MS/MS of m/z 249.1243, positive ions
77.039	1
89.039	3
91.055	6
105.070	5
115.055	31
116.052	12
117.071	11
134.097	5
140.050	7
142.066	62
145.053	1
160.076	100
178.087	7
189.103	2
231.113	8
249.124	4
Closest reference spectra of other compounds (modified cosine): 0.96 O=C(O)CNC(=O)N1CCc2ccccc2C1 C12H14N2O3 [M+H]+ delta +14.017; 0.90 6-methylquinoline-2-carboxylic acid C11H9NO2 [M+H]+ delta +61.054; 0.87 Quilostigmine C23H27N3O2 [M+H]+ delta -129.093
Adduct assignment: [M+H]+
Formulas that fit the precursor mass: C11H21O4P (-2.9 ppm), C13H16N2O3 (+3.8 ppm), C11H18F2N2S (+4.6 ppm), C8H17ClN6O (+7.2 ppm); 11 CHNOPSFCl formulas within 10 ppm
Which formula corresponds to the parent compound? C13H16N2O3
What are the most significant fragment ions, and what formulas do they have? 231.113 C13H15N2O2+; 160.076 C10H10NO+; 142.066 C10H8N+; 140.050 C10H6N+; 117.071 C9H9+; 116.052 C8H6N+; 115.055 C9H7+; 91.055 C7H7+
Signature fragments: 91.055 = benzyl/tropylium
Output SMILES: O=C(O)CCNC(=O)N1CCc2ccccc2C1
MS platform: Bruker timsTOF Pro 2
Which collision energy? stepped 20/40/60 eV
